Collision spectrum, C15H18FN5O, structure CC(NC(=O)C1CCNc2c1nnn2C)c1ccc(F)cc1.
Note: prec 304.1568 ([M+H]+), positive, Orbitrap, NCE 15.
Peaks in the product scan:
mz_values <- c(70.065, 98.060, 111.091, 123.060, 125.071, 182.103, 235.124, 304.156)
intensity_values <- c(0.08, 0.03, 1.00, 0.21, 0.02, 0.05, 0.05, 0.02)
label <- c("C4H8N+", "C5H8NO+", "C6H11N2+", "C8H8F+", "C6H9N2O+", "C7H12N5O+", NA, "C15H19FN5O+")
